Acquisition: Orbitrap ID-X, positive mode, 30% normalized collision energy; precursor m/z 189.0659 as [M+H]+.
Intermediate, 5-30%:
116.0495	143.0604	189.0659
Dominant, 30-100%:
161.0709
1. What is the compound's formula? C10H8N2O2
2. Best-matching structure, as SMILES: Nc1cc(C(=O)O)nc2ccccc12
